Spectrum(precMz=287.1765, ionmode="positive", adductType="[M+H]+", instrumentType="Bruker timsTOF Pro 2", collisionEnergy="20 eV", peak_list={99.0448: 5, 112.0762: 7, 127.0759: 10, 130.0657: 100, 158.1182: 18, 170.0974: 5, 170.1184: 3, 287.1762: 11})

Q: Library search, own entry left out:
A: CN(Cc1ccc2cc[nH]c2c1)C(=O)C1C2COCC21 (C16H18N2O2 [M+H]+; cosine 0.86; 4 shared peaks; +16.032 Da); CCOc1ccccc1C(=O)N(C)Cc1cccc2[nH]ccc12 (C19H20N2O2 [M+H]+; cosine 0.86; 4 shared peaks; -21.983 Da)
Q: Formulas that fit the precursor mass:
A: C14H23FN2O3 (-0.2 ppm), C16H27ClO2 (-2.6 ppm), C17H22N2O2 (+3.8 ppm); 18 CHNOPSFCl formulas within 10 ppm
Q: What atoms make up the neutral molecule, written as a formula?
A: C17H22N2O2
Q: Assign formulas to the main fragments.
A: 158.1182 C8H16NO2+; 130.0657 C9H8N+; 127.0759 C7H11O2+; 112.0762 C6H10NO+; 99.0448 C5H7O2+
Q: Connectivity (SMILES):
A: CCOC1CC(C(=O)N(C)Cc2cccc3[nH]ccc23)C1
